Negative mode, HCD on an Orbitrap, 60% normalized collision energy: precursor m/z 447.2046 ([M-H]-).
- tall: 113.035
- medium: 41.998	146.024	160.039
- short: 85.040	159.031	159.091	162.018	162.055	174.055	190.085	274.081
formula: C25H28N4O4
fragments: 41.998 CNO-
diagnostic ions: 41.998 = cyanate
rdbe: 14
class: Organic acids and derivatives > Carboxylic acids and derivatives
groups: amide, methoxy, benzene ring, indole
smiles: COc1ccc(OC)c2c1cc(C(=O)NC(C)C(=O)NCCc1c[nH]c3ccccc13)n2C
